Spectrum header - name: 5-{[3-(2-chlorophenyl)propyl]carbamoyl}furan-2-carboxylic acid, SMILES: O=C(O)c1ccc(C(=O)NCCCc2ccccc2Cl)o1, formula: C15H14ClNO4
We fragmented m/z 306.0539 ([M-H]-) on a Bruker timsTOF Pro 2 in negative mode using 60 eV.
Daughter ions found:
strong (>30%): 109.0168 [C5H3NO2-] 110.0243 [C5H4NO2-]
medium (5-30%): 66.0339 [C4H4N-] 81.0223 [C4H3NO-] 124.0394 [C6H6NO2-]
Collision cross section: 179.2
